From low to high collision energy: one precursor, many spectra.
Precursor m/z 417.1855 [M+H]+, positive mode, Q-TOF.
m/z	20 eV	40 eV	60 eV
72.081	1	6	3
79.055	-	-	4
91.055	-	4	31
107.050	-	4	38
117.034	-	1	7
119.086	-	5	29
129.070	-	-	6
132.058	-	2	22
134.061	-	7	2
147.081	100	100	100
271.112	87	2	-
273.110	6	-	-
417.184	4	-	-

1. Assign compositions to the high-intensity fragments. 147.081 C10H11O+; 132.058 C9H8O+; 119.086 C9H11+; 107.050 C7H7O+; 91.055 C7H7+
2. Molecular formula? C22H28N2O4S
3. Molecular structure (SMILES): CCN(CC)S(=O)(=O)c1cc(C(=O)NC2CCCc3c(O)cccc32)ccc1C
